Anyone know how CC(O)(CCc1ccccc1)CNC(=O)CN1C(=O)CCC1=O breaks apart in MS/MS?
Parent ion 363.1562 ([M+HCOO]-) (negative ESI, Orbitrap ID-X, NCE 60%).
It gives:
# BIG PEAKS
44.9977 98.0241 [C4H4NO2-]
# MID-SIZE PEAKS
41.9980 [CNO-] 84.0085 [C3H2NO2-] 112.0398 [C5H6NO2-] 147.0807 [C10H11O-] 151.0505 [C7H7N2O2-]
# SMALL PEAKS
111.0558 [C5H7N2O-] 131.0494 [C9H7O-] 137.0351 [C6H5N2O2-] 155.0451 [C6H7N2O3-] 233.0823
